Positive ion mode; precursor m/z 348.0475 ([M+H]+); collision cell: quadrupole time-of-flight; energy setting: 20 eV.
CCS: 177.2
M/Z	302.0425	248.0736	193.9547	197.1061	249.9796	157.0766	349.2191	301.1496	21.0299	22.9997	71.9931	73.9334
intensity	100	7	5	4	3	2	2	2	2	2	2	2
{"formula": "C14H15ClFNO4S", "precursor_ion": "C14H16ClFNO4S+", "groups": "carboxylic acid, sulfonamide, benzene ring, pyrrolidine, aryl fluoride, aryl chloride", "smiles": "O=C(O)C1C2CCCC2CN1S(=O)(=O)c1ccc(F)cc1Cl", "name": "2-(2-chloro-4-fluorobenzenesulfonyl)-octahydrocyclopenta[c]pyrrole-1-carboxylic acid"}
